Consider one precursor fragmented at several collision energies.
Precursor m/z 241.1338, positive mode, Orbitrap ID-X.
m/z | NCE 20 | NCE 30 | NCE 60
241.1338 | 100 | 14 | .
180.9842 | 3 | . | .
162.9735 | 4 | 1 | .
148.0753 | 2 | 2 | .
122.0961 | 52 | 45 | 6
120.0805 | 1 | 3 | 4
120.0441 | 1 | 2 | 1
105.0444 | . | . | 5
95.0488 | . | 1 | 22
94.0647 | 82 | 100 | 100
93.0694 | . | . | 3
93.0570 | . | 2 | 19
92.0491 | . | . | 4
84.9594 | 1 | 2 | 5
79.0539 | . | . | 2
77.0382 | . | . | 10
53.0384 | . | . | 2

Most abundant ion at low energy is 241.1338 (C15H17N2O+); at high energy it is 94.0647 (C6H8N+).
1. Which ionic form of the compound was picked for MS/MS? [M+H]+
2. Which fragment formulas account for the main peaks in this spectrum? 122.0961 C8H12N+; 94.0647 C6H8N+; 93.0570 C6H7N+
3. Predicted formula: C15H16N2O
4. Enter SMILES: CCc1ccc(NC(=O)Nc2ccccc2)cc1
5. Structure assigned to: INH14
